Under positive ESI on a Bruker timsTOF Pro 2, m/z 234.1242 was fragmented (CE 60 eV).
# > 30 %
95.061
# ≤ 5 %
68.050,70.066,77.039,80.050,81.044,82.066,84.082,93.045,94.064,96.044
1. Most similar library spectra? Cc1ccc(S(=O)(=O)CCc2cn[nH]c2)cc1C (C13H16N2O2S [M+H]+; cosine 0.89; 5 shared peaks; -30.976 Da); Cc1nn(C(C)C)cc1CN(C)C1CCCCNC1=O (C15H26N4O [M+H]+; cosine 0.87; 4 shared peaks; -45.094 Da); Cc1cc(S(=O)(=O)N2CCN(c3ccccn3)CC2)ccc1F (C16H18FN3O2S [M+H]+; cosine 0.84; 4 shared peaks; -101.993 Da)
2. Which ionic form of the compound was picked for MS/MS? [M+H-CH3OH]+
3. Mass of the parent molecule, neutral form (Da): 265.1426
4. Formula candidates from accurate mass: C13H19N3O3 (+1.9 ppm), C12H24ClNO3 (-5.0 ppm), C7H20N7O2P (+5.8 ppm); 10 CHNOPSFCl formulas within 10 ppm
5. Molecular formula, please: C13H19N3O3
6. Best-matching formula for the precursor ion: C12H16N3O2+
7. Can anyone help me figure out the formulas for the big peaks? 95.061 C5H7N2+; 68.050 C4H6N+
8. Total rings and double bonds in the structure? 6
9. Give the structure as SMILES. COC(C(=O)N1CCC2CC2(O)C1)c1cnn(C)c1
